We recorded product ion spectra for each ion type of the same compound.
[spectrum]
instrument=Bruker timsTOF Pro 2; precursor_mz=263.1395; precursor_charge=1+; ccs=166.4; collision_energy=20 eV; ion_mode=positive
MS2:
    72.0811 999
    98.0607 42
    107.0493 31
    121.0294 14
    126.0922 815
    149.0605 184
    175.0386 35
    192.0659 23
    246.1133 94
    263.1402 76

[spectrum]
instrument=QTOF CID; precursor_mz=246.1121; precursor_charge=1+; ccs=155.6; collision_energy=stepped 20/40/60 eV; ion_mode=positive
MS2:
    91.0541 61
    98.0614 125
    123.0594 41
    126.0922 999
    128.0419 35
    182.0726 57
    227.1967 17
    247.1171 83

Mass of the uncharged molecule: 262.1322 from 263.1395 as [M+H]+, 262.1314 from 246.1121 as [M+H-NH3]+.
1. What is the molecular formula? C14H18N2O3
2. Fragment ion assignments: from the [M+H-NH3]+ precursor, 126.0922 C7H12NO+, 98.0614 C5H8NO+, 91.0541 C7H7+
3. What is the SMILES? CN(C(=O)CCOc1ccc(C(N)=O)cc1)C1CC1
